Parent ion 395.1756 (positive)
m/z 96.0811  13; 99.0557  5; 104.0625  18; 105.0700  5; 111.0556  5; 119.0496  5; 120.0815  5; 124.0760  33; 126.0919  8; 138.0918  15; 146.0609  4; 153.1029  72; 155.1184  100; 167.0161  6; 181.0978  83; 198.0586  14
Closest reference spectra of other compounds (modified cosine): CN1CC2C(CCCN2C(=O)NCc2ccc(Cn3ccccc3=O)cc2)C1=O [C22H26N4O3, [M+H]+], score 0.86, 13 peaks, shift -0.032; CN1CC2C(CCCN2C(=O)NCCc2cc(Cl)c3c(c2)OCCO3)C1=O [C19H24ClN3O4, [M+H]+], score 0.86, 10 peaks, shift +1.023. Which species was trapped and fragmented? [M+H]+. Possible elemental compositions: C20H27ClF4O (-0.8 ppm), C16H20F2N8O2 (+1.5 ppm), C20H28Cl2N4 (-2.0 ppm), C18H26N4O4S (+2.1 ppm), C10H25ClF2N8O4 (+7.1 ppm); 112 CHNOPSFCl formulas within 10 ppm. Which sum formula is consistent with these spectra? C18H26N4O4S. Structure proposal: CNS(=O)(=O)Cc1ccc(CNC(=O)N2CCCC3C(=O)N(C)CC32)cc1. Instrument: Bruker timsTOF Pro 2. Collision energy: 40 eV. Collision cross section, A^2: 179.0.
